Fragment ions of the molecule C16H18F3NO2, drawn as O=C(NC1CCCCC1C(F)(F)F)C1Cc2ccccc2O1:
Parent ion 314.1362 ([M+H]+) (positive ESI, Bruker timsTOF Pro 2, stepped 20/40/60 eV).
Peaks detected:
91.054|100[C7H7+] 109.045|15[C7H6F+] 111.061|20[C7H8F+] 119.049|89[C8H7O+] 131.067|19[C7H9F2+] 151.073|5[C7H10F3+] 168.100|50[C7H13F3N+] 314.137|73[C16H19F3NO2+]
